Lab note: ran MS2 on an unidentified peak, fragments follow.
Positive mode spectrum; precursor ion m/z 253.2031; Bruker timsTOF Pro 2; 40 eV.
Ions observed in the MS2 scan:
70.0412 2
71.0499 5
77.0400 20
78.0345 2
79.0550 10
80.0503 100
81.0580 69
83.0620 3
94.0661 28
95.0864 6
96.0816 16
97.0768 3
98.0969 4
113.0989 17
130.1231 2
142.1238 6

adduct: [M+H]+
formula: C13H24N4O
smiles: CCC(NCc1cn(C(C)C)nn1)C1CCCO1
